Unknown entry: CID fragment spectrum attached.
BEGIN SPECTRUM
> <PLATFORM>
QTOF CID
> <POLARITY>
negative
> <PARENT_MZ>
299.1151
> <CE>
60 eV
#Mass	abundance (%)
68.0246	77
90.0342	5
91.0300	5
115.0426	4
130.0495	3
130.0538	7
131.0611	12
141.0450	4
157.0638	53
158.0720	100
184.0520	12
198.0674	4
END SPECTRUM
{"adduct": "[M-H]-", "formula": "C15H16N4O3", "smiles": "Cc1cc(C(=O)NC2(C(=O)O)CCC2)ccc1-n1cncn1", "name": "1-[3-methyl-4-(1H-1,2,4-triazol-1-yl)benzamido]cyclobutane-1-carboxylic acid"}
